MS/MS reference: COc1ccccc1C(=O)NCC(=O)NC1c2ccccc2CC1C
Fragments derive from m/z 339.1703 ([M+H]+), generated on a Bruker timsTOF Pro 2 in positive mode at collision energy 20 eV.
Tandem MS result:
{131.086, 73} C10H11+
{135.044, 51} C8H7O2+
{164.071, 11} C9H10NO2+
{192.066, 100} C10H10NO3+
{209.092, 7} C10H13N2O3+
